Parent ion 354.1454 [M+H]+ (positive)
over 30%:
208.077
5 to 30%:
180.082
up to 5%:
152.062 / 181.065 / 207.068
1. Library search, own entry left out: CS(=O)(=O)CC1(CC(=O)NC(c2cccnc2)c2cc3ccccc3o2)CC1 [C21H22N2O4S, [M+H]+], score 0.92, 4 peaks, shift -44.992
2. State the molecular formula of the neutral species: C19H19N3O4
3. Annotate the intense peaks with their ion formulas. 208.077 C14H10NO+; 207.068 C14H9NO+; 180.082 C13H10N+
4. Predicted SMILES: CCOC(=O)NCC(=O)NC(c1cccnc1)c1cc2ccccc2o1
5. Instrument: Bruker timsTOF Pro 2
6. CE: stepped 20/40/60 eV
7. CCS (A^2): 188.4
